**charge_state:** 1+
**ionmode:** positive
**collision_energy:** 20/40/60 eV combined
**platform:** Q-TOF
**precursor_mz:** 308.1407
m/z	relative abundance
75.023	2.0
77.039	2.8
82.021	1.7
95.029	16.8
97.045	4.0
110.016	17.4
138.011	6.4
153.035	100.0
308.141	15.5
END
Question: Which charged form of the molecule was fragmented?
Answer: [M+H]+
Question: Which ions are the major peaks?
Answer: 153.035 C8H6FO2+; 97.045 C6H6F+; 95.029 C6H4F+
Question: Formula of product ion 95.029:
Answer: C6H4F+
Question: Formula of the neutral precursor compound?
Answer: C15H18FN3O3
Question: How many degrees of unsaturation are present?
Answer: 8
Question: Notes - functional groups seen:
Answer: amide, methoxy, urea, benzene ring, piperidine, aryl fluoride
Question: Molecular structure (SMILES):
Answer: C1CC2C(CN1C(=O)c1cc(F)ccc1OC)NC(=O)N2C
